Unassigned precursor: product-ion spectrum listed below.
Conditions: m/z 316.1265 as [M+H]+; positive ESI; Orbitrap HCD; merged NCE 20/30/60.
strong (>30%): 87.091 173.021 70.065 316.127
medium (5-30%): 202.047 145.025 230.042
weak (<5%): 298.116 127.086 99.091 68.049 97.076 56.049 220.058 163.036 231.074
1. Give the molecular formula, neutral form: C14H16F3N3O2
2. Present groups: amide, primary amine, benzene ring, pyrrolidine, trifluoromethyl
3. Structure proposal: NC1CCN(C(=O)CNC(=O)c2cccc(C(F)(F)F)c2)C1
